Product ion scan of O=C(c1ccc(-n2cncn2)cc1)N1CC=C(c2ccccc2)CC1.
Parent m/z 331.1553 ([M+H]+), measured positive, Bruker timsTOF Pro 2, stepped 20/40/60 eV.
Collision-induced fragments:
90.034   13, 117.045   4, 118.029   18, 118.053   3, 128.063   4,
143.086   4, 144.056   3, 158.072   5, 172.051   75, 174.064   3,
201.078   97, 331.156   100
